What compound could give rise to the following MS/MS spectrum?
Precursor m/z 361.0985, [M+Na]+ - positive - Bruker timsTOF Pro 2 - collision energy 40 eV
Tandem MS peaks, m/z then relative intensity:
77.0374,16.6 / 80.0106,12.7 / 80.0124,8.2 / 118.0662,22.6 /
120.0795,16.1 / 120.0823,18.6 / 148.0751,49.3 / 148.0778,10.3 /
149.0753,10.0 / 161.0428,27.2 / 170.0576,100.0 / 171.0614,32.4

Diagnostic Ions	77.0374 = phenyl
Formula	C19H18N2O2S
Smiles	Cc1ccc(-c2csc(=O)n2CC(=O)N(C)c2ccccc2)cc1
